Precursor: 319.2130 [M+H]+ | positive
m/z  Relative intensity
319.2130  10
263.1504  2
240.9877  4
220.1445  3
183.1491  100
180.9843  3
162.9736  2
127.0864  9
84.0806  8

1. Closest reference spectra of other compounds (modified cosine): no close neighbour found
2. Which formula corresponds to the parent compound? C17H26N4O2
3. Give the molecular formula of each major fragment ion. 183.1491 C10H19N2O+; 127.0864 C6H11N2O+; 84.0806 C5H10N+
4. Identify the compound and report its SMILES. CC(C)(C)NC(=O)N1CCC(COc2ccc(C3CC3)nn2)C1
5. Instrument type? Orbitrap ID-X
6. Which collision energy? NCE 15%
